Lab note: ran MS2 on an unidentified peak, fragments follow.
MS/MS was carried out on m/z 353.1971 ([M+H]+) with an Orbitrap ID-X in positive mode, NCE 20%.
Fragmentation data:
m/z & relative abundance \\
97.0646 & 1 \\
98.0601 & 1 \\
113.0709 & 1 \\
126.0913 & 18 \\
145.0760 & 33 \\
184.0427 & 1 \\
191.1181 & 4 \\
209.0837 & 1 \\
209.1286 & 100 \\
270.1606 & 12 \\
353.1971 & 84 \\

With [M+H]+ as the ion type, we get M = 353.1971 - 1.0073 = 352.1898.
At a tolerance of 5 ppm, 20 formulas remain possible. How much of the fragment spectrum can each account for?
C20H24N4O2 -0.3 ppm, 99%
C10H22F2N10O2 +0.8 ppm, 80%
C17H25FN4O3 -3.5 ppm, 92%
C18H29N2O3P -5.0 ppm, 92%
C20H24N4O2 explains the most fragment signal, so it is taken as the formula (-0.3 ppm, 11 rings plus double bonds).
My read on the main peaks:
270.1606 C16H20N3O+, loss of C4H5NO
209.1286 C11H17N2O2+, loss of C9H8N2
191.1181 C11H15N2O+, loss of C9H10N2O
145.0760 C9H9N2+, loss of C11H16N2O2
126.0913 C7H12NO+, loss of C13H13N3O
Product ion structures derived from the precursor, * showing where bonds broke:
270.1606 *CNC1CC(Cn2ccnc2-c2ccccc2)CC1O
209.1286 *CC1CC(O)C(NCc2cc(C)on2)C1
191.1181 *CC1CC(*)C(NCc2cc(C)on2)C1
145.0760 *n1ccnc1-c1ccccc1
Structure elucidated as Cc1cc(CNC2CC(Cn3ccnc3-c3ccccc3)CC2O)no1; its formula is C20H24N4O2.
